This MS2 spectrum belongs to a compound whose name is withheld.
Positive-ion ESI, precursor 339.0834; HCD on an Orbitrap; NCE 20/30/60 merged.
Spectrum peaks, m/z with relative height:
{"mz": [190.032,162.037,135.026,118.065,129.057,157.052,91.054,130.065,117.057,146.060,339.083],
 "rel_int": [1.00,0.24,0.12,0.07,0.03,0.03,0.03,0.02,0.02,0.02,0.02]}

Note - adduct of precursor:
[M+H]+
Give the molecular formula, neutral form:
C15H18N2O3S2
Give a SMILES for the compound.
Cc1ccc(-c2c[nH]cc2C(=O)N2CCC(S(C)(=O)=O)C2)s1
